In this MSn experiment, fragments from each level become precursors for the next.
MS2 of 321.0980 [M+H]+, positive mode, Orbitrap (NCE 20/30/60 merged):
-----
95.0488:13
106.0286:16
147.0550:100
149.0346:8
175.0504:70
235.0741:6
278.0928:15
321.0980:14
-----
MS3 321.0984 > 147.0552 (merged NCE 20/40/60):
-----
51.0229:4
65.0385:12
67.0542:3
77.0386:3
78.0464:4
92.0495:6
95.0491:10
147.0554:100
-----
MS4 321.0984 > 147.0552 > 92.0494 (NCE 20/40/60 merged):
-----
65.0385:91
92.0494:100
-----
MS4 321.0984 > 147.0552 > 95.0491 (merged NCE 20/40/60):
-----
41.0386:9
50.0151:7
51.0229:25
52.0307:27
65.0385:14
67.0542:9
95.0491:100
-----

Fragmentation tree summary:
C17H13N4O3+ -(C9H6N2O2)-> C8H7N2O+ -(C2HNO)-> C6H6N+
C17H13N4O3+ -(C9H6N2O2)-> C8H7N2O+ -(C2N2)-> C6H7O+
Proposed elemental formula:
C17H12N4O3
Candidate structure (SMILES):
COc1ccc(-c2noc(-c3cc(-c4cccnc4)on3)n2)cc1
